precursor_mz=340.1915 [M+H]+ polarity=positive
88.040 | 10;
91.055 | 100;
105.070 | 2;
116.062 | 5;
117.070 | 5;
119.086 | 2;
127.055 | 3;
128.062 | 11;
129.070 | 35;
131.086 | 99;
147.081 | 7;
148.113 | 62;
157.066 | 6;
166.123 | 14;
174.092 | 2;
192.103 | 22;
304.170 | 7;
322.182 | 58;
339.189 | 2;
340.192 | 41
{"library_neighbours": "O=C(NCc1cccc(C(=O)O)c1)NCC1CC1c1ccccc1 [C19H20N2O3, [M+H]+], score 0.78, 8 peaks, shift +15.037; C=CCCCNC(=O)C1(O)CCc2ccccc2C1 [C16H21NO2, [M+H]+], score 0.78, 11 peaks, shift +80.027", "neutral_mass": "339.1834", "formula": "C21H25NO3", "smiles": "CC(NC(=O)C1(O)CCc2ccccc2C1)C(O)Cc1ccccc1", "instrument": "Bruker timsTOF Pro 2", "collision_energy": "20/40/60 eV combined", "ccs": "185.4"}
